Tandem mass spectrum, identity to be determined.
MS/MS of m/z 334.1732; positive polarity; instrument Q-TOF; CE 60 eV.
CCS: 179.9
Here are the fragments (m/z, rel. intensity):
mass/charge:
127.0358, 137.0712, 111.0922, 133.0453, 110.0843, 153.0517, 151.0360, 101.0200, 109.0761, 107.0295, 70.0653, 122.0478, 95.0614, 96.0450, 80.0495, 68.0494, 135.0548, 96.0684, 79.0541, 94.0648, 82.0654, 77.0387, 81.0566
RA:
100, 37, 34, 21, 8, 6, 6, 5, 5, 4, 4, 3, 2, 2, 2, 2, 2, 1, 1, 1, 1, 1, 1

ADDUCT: [M+H]+
FORMULA: C18H21F2N3O
SMILES: Cc1nn(C)c(C)c1C(=O)NCC1(c2c(F)cccc2F)CCC1
